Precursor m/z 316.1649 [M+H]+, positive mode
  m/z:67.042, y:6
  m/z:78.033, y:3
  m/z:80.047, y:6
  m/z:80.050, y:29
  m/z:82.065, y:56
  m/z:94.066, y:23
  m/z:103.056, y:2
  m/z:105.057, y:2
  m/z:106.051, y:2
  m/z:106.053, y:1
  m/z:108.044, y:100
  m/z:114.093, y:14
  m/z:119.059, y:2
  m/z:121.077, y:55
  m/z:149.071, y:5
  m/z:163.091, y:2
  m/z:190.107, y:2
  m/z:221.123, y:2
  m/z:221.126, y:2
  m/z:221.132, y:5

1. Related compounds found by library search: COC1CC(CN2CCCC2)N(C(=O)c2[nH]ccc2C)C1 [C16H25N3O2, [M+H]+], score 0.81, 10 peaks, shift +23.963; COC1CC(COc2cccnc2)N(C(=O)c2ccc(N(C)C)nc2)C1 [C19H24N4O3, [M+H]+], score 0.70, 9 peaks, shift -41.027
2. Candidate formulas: C17H21N3O3 (-2.1 ppm), C10H21N9OS (-4.3 ppm), C15H26NO4P (-7.4 ppm); 33 CHNOPSFCl formulas within 10 ppm
3. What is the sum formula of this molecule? C17H21N3O3
4. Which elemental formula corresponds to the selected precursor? C17H22N3O3+
5. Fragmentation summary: 149.071 C8H9N2O+, 121.077 C7H9N2+, 108.044 C6H6NO+, 94.066 C6H8N+, 82.065 C5H8N+, 80.050 C5H6N+, 78.033 C5H4N+, 67.042 C4H5N+
6. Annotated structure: COC1CC(COc2cccnc2)N(C(=O)c2[nH]ccc2C)C1
7. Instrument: Bruker timsTOF Pro 2
8. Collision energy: 60 eV
9. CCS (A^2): 244.9
